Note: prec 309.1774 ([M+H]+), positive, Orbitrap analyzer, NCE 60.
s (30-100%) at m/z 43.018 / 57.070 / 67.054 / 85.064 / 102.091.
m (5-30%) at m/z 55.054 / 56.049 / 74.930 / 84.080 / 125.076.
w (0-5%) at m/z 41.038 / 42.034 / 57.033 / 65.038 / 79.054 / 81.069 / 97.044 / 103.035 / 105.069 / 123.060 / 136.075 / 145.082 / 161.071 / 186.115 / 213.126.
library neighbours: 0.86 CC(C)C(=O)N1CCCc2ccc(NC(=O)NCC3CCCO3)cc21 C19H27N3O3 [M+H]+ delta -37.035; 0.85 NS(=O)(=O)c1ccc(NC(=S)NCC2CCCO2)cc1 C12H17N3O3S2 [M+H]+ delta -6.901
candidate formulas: C12H28N4OS2 (-1.1 ppm), C19H26ClF (-1.9 ppm), C14H23F3N2O2 (-3.4 ppm), C13H29N2O2PS (+4.5 ppm); 11 CHNOPSFCl formulas within 5 ppm
formula: C14H23F3N2O2
diagnostic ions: 57.070 = butyl cation
groups: urea, trifluoromethyl
smiles: C1COC(CNC(=O)NCC2CCCC(C(F)(F)F)C2)C1
